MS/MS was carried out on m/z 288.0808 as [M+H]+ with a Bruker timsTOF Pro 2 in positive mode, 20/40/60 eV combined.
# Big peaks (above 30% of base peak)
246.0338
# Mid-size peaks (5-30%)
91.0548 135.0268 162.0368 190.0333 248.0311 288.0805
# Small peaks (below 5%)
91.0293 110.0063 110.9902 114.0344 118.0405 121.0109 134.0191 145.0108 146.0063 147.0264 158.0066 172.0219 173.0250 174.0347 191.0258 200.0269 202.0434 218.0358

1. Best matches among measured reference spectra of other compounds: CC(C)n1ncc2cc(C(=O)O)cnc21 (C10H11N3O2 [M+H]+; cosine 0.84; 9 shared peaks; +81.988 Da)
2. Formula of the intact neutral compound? C14H13N3O2S
3. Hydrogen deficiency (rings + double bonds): 10
4. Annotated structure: CC(C)n1ncc2c(C(=O)O)cc(-c3cccs3)nc21
